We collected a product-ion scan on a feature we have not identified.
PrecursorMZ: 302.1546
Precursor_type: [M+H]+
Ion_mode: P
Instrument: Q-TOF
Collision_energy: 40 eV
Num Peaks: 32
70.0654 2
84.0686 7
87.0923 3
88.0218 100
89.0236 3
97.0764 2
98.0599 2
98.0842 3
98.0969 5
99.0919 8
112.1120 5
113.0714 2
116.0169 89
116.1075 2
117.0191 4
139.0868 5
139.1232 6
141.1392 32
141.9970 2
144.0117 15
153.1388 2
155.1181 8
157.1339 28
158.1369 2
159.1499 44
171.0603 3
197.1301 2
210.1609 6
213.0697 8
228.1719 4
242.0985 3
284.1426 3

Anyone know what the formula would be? C13H23N3O3S
Annotation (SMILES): CCC(O)CN1CCN(C(=O)CN2CSCC2=O)CC1
